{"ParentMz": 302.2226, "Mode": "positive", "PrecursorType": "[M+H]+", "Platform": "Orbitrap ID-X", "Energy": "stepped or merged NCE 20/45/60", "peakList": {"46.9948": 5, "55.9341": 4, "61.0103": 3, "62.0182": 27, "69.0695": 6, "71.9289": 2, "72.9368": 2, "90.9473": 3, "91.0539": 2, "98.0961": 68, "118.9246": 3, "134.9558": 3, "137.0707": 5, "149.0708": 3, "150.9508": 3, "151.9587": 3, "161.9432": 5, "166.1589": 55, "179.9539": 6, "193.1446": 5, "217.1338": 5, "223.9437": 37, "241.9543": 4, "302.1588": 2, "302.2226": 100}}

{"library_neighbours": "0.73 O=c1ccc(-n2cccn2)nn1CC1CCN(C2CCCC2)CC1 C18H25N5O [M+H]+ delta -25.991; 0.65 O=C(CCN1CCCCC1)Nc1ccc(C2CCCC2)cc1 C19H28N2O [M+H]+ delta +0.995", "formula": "C18H27N3O", "smiles": "C1CC1c1ccc(=O)n(CC2CCN(C3CCCC3)CC2)n1"}
